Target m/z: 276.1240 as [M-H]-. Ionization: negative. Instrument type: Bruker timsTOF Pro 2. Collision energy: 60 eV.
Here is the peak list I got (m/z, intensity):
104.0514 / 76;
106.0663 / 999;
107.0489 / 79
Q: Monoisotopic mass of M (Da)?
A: 277.1314
Q: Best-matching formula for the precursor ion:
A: C15H18NO4-
Q: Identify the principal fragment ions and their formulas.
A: 107.0489 C7H7O-; 106.0663 C7H8N-; 104.0514 C7H6N-
Q: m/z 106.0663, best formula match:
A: C7H8N-
Q: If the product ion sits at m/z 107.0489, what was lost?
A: C8H11NO3
Q: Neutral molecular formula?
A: C15H19NO4
Q: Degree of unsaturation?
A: 7
Q: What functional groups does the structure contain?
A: carboxylic acid; amide; benzene ring
Q: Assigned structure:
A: Cc1cc(NC(=O)CCC2CCCO2)ccc1C(=O)O
